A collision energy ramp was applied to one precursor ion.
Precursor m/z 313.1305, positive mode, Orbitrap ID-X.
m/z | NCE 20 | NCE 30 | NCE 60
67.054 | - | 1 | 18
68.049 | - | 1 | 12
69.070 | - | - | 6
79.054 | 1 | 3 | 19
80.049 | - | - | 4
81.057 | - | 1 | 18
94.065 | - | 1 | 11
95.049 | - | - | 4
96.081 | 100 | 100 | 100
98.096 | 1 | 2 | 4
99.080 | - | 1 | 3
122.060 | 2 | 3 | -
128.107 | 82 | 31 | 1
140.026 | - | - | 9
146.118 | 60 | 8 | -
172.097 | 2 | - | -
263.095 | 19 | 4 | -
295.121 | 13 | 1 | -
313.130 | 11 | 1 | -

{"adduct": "[M+H]+", "fragments": "295.121 C15H20ClN2O2+, 263.095 C14H16ClN2O+, 146.118 C7H16NO2+, 128.107 C7H14NO+, 96.081 C6H10N+, 94.065 C6H8N+, 81.057 C5H7N+, 79.054 C6H7+", "formula": "C15H21ClN2O3", "smiles": "COCC1(O)CCN(C(=O)Nc2ccc(Cl)cc2C)CC1"}
